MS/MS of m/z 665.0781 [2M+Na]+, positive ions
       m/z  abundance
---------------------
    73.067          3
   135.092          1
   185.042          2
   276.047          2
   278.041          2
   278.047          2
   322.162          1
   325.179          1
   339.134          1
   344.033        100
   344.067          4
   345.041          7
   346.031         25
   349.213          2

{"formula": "C12H16ClNO5S", "precursor_ion": "C24H32Cl2N2NaO10S2+", "smiles": "O(C)c1ccc(Cl)c(S(=O)(=O)N(CCC)CC(=O)O)c1", "name": "2-(N-propyl-2-chloro-5-methoxybenzenesulfonamido)acetic acid", "instrument": "Bruker timsTOF Pro 2", "collision_energy": "20/40/60 eV combined", "ccs": "245.1"}
